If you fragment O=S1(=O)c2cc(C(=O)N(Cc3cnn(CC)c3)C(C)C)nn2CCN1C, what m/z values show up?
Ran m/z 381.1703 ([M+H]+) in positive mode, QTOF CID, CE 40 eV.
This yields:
81.045	240	C4H5N2+
109.076	999	C6H9N2+
214.029	394
CCS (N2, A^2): 196.6
